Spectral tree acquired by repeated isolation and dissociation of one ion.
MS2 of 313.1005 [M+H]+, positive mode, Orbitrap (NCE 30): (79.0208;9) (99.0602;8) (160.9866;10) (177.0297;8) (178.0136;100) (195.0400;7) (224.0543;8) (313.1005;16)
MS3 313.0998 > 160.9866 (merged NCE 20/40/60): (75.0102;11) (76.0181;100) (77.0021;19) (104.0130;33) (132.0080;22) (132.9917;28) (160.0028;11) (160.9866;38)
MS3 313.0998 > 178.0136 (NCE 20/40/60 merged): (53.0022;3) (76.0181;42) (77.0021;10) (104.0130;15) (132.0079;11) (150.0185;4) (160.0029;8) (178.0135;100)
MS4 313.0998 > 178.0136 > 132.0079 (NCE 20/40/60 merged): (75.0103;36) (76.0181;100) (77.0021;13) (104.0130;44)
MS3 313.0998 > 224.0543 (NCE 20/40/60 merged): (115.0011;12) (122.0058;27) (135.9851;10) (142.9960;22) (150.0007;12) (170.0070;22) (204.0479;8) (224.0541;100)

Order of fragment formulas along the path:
C14H15F2N2O4+ -(C6H14F2N2)-> C8HO4+
C14H15F2N2O4+ -(C6H11F2N)-> C8H4NO4+ -(CH2O2)-> C7H2NO2+
Q: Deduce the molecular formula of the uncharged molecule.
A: C14H14F2N2O4
Q: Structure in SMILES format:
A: C=CCC(C)(NC(=O)c1cc2occ(C(=O)O)c2[nH]1)C(F)F
